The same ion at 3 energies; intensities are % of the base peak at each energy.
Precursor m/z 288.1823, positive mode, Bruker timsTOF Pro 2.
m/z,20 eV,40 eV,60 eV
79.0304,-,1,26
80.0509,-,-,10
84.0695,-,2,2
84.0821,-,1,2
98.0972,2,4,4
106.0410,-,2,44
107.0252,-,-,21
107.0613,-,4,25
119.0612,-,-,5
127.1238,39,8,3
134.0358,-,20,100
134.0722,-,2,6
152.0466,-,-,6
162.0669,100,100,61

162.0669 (C8H8N3O+) dominates at low energy and 134.0358 (C6H4N3O+) at high energy.
Adduct	[M+H]+
Fragments	162.0669 C8H8N3O+, 134.0358 C6H4N3O+, 127.1238 C7H15N2+, 107.0613 C6H7N2+, 107.0252 C5H3N2O+, 106.0410 C5H4N3+, 79.0304 C4H3N2+
Formula	C15H21N5O
Smiles	O=C(Nc1cnc(C2CC2)nc1)N1CCN(C2CC2)CC1
